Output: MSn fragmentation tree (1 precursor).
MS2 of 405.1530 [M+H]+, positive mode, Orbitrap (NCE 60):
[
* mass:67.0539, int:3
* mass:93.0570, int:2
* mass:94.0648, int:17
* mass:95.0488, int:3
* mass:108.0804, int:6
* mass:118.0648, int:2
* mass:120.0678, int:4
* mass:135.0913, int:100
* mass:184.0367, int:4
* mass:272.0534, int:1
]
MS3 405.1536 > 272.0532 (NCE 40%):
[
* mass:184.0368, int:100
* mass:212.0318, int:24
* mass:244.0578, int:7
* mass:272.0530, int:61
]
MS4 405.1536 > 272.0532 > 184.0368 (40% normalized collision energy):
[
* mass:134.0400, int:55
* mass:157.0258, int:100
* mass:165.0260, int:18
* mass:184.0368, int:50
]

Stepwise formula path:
C20H20F3N4O2+ -(C5H12FN3)-> C15H8F2NO2+
- Molecular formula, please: C20H19F3N4O2
- Structure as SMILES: Cc1oc(-c2cccc(C(F)(F)F)c2)nc1C(=O)NC1CCCc2nn(C)cc21
